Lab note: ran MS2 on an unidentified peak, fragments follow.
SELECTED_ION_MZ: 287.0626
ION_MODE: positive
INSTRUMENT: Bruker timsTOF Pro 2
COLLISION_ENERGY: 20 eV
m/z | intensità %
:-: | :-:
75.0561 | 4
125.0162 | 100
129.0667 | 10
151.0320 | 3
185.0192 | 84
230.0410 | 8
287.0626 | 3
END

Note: [M+H]+ assumed; M = 287.0626 - 1.0073 = 286.0553 Da.
Formula: C12H15ClN2O2S, +3.7 ppm, RDBE 6 (one of 52 candidates at 10 ppm).
Fragments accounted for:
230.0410 C10H13ClNOS+, loss of C2H3NO
185.0192 C9H10ClS+, loss of C3H6N2O2
129.0667 C5H9N2O2+, loss of C7H7ClS
75.0561 C2H7N2O+, loss of C10H9ClOS
Proposed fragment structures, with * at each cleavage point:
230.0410 *NC(=O)C(C)SCc1ccccc1Cl
185.0192 *C(C)SCc1ccccc1Cl
129.0667 *C(C)C(=O)NC(=O)NC
75.0561 *NC(=O)NC
Taken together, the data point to CNC(=O)NC(=O)C(C)SCc1ccccc1Cl (C12H15ClN2O2S).
